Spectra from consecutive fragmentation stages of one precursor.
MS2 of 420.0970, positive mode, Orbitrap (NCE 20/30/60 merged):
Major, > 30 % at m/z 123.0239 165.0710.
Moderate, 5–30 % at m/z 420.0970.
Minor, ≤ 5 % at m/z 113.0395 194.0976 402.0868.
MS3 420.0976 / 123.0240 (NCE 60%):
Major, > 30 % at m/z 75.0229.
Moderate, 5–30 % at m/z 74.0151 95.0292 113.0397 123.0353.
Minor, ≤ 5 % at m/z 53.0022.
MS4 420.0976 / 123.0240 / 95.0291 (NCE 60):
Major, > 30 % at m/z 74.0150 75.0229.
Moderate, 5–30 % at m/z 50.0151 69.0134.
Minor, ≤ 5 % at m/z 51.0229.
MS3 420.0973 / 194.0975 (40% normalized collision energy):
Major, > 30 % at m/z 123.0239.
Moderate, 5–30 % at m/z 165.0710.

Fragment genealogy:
C21H24BrFNO2+, minus C14H20BrNO gives C7H4FO+, minus CO gives C6H4F+
C21H24BrFNO2+, minus C10H11BrO gives C11H13FNO+
Precursor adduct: [M+H]+. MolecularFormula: C21H23BrFNO2. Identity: bromperidol. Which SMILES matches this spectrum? O=C(CCCN1CCC(O)(c2ccc(Br)cc2)CC1)c1ccc(F)cc1.
